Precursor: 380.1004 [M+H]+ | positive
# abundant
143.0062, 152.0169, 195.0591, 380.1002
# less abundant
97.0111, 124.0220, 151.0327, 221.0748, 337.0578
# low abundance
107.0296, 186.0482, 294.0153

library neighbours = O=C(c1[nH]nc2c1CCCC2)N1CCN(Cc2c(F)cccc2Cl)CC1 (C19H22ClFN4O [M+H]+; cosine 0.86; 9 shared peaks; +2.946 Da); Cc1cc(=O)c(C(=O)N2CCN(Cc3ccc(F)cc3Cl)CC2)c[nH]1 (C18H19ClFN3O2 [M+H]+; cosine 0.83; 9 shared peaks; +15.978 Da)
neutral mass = 379.0921
formula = C18H19ClFN3OS
fragments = 337.0578 C16H15ClFN2OS+, 221.0748 C11H13N2OS+, 195.0591 C9H11N2OS+, 152.0169 C7H6NOS+, 143.0062 C7H5ClF+
smiles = c1ccc(Cl)c(CN2CCN(C(=O)c3csc(C4CC4)n3)CC2)c1F
name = 1-[(2-chloro-6-fluorophenyl)methyl]-4-(2-cyclopropyl-1,3-thiazole-4-carbonyl)piperazine
instrument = Bruker timsTOF Pro 2
collision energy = 20/40/60 eV combined
ccs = 189.6
